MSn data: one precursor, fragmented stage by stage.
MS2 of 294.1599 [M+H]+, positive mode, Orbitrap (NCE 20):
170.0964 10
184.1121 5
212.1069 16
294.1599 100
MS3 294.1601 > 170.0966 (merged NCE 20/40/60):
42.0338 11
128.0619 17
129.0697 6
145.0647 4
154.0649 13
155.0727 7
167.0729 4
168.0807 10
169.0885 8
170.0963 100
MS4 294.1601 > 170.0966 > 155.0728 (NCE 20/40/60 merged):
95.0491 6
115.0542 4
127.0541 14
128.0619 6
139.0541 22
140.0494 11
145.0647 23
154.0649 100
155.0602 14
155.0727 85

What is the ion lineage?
C18H20N3O+ -(C6H8N2O)-> C12H12N+ -(CH3)-> C11H9N+
{"formula": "C18H19N3O", "smiles": "c1ccc2c3c(n(C)c2c1)CCC(Cn1ccnc1C)C3=O", "name": "ondansetron"}
